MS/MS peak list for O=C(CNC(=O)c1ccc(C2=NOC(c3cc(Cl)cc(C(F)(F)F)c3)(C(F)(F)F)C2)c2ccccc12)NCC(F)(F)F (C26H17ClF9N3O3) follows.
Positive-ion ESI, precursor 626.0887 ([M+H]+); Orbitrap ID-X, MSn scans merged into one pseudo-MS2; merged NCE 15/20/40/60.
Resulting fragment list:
m/z, Intensität, Zuordnung
138.046, 638, 
139.054, 46, C11H7+
140.049, 100, C10H6N+
166.065, 214, C12H8N+
168.044, 49, C11H6NO+
186.055, 115, 
196.039, 999, 
470.037, 188, 
